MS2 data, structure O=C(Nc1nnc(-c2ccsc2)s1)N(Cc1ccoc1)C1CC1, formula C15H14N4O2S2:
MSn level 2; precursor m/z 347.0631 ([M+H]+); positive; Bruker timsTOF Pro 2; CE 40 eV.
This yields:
81.034 (23); 108.999 (4);
110.007 (10); 123.002 (2);
141.979 (3); 150.997 (3);
166.974 (4); 209.980 (100)
